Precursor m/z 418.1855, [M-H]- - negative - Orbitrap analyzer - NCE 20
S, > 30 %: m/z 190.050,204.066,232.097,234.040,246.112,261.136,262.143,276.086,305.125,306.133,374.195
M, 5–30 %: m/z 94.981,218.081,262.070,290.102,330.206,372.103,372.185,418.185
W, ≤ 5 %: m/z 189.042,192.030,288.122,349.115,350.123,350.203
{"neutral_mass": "419.1944", "precursor_ion": "C22H28NO7-", "fragments": "305.125 C16H19NO5-; 276.086 C14H14NO5-; 234.040 C11H8NO5-", "formula": "C22H29NO7", "rdbe": "9", "class": "Organic acids and derivatives > Carboxylic acids and derivatives > Amino acids, peptides, and analogues", "groups": "carboxylic acid; lactam; methoxy; benzene ring; prenyl", "smiles": "CCC(C)C(C(=O)O)N1Cc2c(OCC=C(C)C)c(C)c(OC)c(C(=O)O)c2C1=O"}
